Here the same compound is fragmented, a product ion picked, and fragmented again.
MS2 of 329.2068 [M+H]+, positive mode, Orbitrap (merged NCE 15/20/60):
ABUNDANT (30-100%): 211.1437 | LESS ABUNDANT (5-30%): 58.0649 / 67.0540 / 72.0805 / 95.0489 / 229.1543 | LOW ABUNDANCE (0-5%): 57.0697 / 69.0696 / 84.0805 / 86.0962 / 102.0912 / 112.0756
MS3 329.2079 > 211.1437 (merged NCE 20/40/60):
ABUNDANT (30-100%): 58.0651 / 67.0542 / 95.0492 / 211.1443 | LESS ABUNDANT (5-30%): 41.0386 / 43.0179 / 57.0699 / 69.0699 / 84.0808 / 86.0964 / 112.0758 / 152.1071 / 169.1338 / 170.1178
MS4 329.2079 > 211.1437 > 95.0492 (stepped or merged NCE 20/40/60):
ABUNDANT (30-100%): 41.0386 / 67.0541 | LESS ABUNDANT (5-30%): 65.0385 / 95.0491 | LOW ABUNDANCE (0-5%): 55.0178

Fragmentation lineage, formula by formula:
C16H29N2O5+ -(C5H10O3)-> C11H19N2O2+
1. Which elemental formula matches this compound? C16H28N2O5
2. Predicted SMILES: O(C(C)=O)C(C(=O)NC1CC1)C(CCC)NC(=O)OC(C)(C)C
